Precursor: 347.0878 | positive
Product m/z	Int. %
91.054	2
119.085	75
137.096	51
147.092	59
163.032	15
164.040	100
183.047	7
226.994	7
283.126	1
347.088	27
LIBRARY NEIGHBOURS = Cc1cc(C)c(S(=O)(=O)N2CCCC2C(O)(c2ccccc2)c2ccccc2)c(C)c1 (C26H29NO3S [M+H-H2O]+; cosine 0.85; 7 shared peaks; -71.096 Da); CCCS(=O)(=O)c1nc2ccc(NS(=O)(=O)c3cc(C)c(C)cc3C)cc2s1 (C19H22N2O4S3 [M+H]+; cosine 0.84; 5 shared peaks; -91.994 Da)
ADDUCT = [M+H]+
NEUTRAL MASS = 346.0810
FORMULA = C17H18N2O2S2
SMILES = Cc1cc(C)c(S(=O)(=O)Nc2nc3c(C)cccc3s2)c(C)c1
INSTRUMENT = Orbitrap ID-X
COLLISION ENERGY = NCE 30
